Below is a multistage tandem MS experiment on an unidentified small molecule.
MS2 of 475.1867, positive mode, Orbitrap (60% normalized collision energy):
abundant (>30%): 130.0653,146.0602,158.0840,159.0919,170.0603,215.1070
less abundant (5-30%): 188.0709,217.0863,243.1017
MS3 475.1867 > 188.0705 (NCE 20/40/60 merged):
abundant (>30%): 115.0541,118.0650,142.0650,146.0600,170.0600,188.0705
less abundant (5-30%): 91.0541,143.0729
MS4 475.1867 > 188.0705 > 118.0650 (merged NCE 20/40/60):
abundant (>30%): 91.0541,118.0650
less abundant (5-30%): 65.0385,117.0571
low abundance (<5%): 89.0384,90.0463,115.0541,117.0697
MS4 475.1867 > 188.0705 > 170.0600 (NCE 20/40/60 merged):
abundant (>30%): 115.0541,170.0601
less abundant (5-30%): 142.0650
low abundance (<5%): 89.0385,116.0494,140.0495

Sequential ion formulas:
C27H27N2O6+ -(C16H17NO4)-> C11H10NO2+ -(C3H2O2)-> C8H8N+
C27H27N2O6+ -(C16H17NO4)-> C11H10NO2+ -(H2O)-> C11H8NO+
Precursor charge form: [M+H]+
Formula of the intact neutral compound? C27H26N2O6
Structural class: Organic acids and derivatives > Carboxylic acids and derivatives
In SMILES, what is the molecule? C(C)(Oc1ccc2c3c(c(=O)oc2c1)CCCC3)C(=O)NC(Cc1c[nH]c2ccccc12)C(=O)O
